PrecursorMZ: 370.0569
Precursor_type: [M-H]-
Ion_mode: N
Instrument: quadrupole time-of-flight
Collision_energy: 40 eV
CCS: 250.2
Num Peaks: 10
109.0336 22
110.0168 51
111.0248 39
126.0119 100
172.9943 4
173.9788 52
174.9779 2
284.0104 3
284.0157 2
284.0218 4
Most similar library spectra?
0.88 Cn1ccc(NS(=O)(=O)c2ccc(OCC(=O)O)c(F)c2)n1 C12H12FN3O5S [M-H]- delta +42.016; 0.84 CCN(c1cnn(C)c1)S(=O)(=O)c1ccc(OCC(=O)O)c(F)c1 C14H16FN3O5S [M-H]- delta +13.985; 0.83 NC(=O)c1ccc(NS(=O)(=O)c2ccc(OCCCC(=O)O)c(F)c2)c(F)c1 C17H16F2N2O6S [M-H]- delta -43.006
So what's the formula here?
C16H15F2NO5S
Exercise: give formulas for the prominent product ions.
284.0218 C12H8F2NO3S-, 173.9788 C6H3FO3S-, 111.0248 C6H4FO-
Molecular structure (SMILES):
O=C(O)CCCOc1ccc(S(=O)(=O)Nc2ccccc2F)cc1F
